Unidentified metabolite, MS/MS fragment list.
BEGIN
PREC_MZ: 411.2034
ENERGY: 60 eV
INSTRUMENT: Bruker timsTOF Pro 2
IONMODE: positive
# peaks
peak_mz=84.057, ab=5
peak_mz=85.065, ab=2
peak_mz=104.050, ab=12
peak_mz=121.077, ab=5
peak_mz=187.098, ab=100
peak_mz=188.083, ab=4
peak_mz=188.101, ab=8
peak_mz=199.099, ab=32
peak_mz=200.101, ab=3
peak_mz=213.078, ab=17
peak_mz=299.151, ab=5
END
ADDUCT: [M+H]+
NEUTRAL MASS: 410.1954
PRECURSOR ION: C22H27N4O4+
FRAGMENTS: 213.078 C11H9N4O+; 199.099 C11H11N4+; 187.098 C10H11N4+
FORMULA: C22H26N4O4
RDBE: 12
GROUPS: amide, benzene ring, pyrimidine
SMILES: C1CCOCC1C(=O)Nc1cc(NC(=O)C2CCCOC2)nc(-c2ccccc2)n1
NAME: N-[6-(oxane-3-amido)-2-phenylpyrimidin-4-yl]oxane-3-carboxamide
